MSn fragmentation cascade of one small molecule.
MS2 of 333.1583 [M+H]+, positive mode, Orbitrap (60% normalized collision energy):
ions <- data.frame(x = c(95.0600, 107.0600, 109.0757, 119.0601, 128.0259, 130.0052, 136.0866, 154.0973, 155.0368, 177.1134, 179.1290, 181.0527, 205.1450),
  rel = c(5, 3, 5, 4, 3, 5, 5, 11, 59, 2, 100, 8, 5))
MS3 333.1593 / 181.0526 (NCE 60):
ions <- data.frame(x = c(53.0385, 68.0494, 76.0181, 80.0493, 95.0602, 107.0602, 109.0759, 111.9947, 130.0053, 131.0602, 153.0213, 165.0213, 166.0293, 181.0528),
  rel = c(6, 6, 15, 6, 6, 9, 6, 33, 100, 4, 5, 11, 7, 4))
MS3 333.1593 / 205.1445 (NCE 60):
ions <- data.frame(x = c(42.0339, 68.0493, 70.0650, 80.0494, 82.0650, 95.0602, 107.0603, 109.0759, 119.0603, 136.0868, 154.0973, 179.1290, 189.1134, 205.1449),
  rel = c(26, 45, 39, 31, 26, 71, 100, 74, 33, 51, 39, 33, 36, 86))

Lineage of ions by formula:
C16H22ClN6+, minus C7H12N4 gives C9H10ClN2+
C16H22ClN6+, minus C5H5ClN2 gives C11H17N4+
Elemental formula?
C16H21ClN6
Can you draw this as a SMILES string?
Cc1cc(N(C)C)nc(N2CCN(c3ccc(Cl)cn3)CC2)n1
